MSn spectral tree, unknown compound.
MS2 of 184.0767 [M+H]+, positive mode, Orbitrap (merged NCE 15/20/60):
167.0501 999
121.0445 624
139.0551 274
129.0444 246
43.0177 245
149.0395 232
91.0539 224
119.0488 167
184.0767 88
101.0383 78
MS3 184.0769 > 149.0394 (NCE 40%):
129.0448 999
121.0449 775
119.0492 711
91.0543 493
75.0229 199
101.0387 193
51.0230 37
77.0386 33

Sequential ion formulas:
C9H11FNO2+ -(H5NO)-> C9H6FO+
Question: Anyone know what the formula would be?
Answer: C9H10FNO2
Question: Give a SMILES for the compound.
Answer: CC(N)(C(=O)O)c1ccccc1F
